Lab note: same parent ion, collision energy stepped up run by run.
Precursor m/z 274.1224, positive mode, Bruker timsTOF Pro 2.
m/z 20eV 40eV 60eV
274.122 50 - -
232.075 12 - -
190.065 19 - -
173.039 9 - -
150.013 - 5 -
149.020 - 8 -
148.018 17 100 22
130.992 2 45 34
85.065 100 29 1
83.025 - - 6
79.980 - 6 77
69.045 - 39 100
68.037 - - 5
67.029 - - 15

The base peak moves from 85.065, C5H9O+, at the lowest energy to 69.045, C3H5N2+, at the highest.
{"adduct": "[M+H]+", "fragments": "232.075 C8H14N3O3S+; 190.065 C6H12N3O2S+; 130.992 C3H3N2O2S+; 85.065 C5H9O+; 79.980 H2NO2S+; 69.045 C3H5N2+; 67.029 C3H3N2+", "formula": "C11H19N3O3S", "smiles": "CC1(NS(=O)(=O)c2cnn(C(C)C)c2)CCOC1", "name": "N-(3-methyloxolan-3-yl)-1-(propan-2-yl)-1H-pyrazole-4-sulfonamide"}
